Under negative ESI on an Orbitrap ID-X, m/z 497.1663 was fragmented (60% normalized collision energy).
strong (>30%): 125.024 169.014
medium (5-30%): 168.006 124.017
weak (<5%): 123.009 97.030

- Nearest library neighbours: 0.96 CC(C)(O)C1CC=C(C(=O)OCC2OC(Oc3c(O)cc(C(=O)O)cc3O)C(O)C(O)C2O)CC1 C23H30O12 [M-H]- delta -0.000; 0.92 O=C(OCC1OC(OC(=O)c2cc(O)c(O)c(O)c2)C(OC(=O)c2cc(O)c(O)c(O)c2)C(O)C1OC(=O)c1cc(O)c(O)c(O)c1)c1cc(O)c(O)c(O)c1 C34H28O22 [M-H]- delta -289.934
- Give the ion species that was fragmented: [M-H]-
- Formula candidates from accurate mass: C23H30O12 (-0.3 ppm), C26H31N2O4PS (-1.3 ppm), C18H27FN10O2S2 (-1.6 ppm), C18H33F3O10S (-2.2 ppm); 198 CHNOPSFCl formulas within 5 ppm
- Assigned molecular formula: C23H30O12
- Composition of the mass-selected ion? C23H29O12-
- Name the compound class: Tannins / Hydrolyzable tannins
- Classify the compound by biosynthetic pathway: Shikimates and Phenylpropanoids > Phenolic acids (C6-C1) > Gallotannins
- Structure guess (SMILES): C1(C(C)(C)O)CC=C(C(=O)OCC2OC(Oc3cc(C(=O)O)cc(O)c3O)C(O)C(O)C2O)CC1
- Proper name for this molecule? cypellocarpin A
- Most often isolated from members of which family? Myrtaceae
